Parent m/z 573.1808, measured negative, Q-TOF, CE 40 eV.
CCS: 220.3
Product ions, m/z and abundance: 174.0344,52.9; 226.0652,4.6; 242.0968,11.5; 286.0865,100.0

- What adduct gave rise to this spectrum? [2M-H]-
- Chemical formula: C11H17N3O4S
- Peak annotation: 286.0865 C11H16N3O4S-; 242.0968 C10H16N3O2S-; 174.0344 C5H8N3O2S-
- Identify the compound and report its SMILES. Cc1nc(S(=O)(=O)NC2(CC(=O)O)CCC2)cn1C
